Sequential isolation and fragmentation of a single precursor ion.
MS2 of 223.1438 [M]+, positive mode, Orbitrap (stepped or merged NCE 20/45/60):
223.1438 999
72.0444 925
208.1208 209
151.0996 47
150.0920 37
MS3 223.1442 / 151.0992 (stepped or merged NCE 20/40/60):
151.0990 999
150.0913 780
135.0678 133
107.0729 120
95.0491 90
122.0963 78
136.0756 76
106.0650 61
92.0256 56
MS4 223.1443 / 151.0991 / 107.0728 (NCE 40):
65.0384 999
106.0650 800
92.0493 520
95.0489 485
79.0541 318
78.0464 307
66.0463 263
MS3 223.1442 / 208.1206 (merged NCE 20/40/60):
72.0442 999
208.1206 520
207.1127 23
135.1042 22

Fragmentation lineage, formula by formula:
C12H19N2O2+, minus C3H6NO gives C9H13NO+, minus C2H4O gives C7H9N+
C12H19N2O2+, minus CH3 gives C11H16N2O2+
{"formula": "C12H19N2O2+", "class": "Benzene and substituted derivatives / Phenoxy compounds", "smiles": "CN(C)C(=O)Oc1cccc([N+](C)(C)C)c1", "name": "Neostigmine"}
